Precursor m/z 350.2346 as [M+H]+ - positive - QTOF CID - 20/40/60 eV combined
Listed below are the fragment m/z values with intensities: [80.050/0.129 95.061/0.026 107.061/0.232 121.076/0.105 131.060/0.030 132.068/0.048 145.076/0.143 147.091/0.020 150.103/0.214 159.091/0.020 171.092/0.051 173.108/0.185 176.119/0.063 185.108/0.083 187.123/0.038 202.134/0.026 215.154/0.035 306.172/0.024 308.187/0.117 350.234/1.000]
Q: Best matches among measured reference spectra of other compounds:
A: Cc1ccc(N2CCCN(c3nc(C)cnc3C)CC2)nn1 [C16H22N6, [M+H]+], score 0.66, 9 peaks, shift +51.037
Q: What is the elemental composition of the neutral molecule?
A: C21H27N5
Q: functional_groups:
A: tertiary amine, benzene ring, pyridine, piperidine, imidazole
Q: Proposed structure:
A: CC(C)n1c(C2CCCN(Cc3ccnc(N)c3)C2)nc2ccccc21
